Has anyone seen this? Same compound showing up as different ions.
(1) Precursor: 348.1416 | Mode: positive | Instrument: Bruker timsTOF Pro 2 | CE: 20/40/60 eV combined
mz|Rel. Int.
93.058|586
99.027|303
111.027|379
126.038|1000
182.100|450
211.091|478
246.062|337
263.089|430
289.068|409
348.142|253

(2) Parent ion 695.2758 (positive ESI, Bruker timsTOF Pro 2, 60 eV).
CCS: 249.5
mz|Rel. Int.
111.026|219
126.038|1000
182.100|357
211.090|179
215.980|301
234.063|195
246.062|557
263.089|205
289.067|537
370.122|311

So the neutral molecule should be 347.1343 from 348.1416 as [M+H]+, 347.1343 from 695.2758 as [2M+H]+.
Question: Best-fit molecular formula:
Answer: C14H25N3O3S2
Question: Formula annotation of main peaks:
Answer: from the [2M+H]+ precursor, 289.067 C11H17N2O3S2+, 215.980 C7H6NO3S2+, 211.090 C10H15N2OS+, 126.038 C6H8NS+, 111.026 C6H7S+
Question: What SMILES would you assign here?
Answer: CCN(CC)S(=O)(=O)c1ccc(CCNC(=O)NC(C)C)s1
